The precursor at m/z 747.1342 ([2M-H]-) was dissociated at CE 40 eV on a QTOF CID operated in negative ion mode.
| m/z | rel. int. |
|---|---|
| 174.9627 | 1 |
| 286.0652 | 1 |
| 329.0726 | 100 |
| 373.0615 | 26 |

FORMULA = C15H19ClN2O5S
FRAGMENTS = 329.0726 C14H18ClN2O3S-
SMILES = NC(=O)CC1CCCN(S(=O)(=O)c2ccc(C(=O)O)c(Cl)c2)CC1
NAME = 4-{[4-(carbamoylmethyl)azepan-1-yl]sulfonyl}-2-chlorobenzoic acid
